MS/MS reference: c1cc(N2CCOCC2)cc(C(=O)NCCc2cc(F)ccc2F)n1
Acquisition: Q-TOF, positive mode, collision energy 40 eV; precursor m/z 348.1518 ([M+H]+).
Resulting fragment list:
m/e | rel_int
121.0452 | 0.08
135.0923 | 0.03
141.0516 | 0.25
163.0873 | 1.00
181.0982 | 0.07
190.0982 | 0.07
330.1427 | 0.07
348.1533 | 0.09
